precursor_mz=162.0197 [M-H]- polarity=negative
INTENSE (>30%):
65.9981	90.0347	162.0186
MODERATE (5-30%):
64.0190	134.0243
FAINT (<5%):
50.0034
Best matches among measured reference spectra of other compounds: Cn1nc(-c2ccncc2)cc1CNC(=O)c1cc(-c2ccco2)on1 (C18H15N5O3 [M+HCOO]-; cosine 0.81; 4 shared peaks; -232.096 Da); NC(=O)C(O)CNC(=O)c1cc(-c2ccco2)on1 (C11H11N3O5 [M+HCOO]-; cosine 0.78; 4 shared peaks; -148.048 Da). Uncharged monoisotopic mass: 163.0269. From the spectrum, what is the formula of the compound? C8H5NO3. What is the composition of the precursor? C8H4NO3-. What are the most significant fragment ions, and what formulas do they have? 134.0243 C7H4NO2-; 90.0347 C6H4N-. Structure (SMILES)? O=C1Nc2cc(O)ccc2C1=O. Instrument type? Orbitrap ID-X, MSn scans merged into one pseudo-MS2. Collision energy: stepped or merged NCE 20/40/45/60.
